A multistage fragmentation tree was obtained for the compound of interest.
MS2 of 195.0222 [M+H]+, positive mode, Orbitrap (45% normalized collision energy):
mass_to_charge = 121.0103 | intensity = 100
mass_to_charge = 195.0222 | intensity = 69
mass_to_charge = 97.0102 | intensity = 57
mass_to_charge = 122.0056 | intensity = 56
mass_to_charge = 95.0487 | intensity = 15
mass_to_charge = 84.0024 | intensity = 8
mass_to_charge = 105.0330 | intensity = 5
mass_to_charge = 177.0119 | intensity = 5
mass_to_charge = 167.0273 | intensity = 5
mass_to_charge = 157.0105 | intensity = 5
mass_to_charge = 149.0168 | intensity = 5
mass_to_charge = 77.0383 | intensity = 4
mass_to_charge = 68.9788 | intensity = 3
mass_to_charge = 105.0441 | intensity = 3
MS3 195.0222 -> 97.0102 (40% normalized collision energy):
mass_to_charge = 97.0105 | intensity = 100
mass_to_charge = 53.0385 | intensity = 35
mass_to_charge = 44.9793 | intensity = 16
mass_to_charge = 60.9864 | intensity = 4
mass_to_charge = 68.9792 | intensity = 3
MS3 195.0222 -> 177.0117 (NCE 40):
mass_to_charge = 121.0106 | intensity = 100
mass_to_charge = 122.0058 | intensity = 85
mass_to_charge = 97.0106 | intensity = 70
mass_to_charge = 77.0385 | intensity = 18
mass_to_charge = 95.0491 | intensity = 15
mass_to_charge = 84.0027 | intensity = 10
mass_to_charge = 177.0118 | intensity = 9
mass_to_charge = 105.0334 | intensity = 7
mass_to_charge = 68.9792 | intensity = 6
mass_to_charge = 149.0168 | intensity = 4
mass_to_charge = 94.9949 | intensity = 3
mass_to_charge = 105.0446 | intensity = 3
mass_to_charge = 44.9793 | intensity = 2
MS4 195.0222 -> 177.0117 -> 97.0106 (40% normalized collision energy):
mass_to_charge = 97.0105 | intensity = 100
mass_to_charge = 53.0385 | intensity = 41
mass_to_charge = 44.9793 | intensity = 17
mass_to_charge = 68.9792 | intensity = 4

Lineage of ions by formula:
C8H7N2O2S+ -(H2O)-> C8H5N2OS+
{"formula": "C8H6N2O2S", "smiles": "O=C(O)c1cc(-c2cccs2)[nH]n1"}
